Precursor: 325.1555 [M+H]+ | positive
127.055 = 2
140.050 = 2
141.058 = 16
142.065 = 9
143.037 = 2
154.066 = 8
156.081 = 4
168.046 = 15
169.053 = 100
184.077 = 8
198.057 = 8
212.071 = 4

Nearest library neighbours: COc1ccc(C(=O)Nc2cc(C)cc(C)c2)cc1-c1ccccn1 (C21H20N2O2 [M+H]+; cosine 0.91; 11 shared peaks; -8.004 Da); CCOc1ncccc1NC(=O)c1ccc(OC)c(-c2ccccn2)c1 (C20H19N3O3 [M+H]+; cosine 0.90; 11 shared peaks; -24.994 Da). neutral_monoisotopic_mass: 324.1474. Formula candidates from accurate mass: C19H20N2O3 (+2.6 ppm), C16H24ClF3O (+4.5 ppm), C14H20F4N2O2 (+6.6 ppm), C16H24N2O3S (-7.8 ppm), C16H21F5O (-9.4 ppm); 43 CHNOPSFCl formulas within 10 ppm. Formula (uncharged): C19H20N2O3. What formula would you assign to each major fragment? 212.071 C13H10NO2+; 198.057 C12H8NO2+; 184.077 C12H10NO+; 169.053 C11H7NO+; 168.046 C11H6NO+; 154.066 C11H8N+; 142.065 C10H8N+; 141.058 C10H7N+. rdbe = 11. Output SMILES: COc1ccc(C(=O)N2CC(O)C3(CC3)C2)cc1-c1ccccn1. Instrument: Bruker timsTOF Pro 2. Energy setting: 60 eV. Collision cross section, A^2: 185.2.
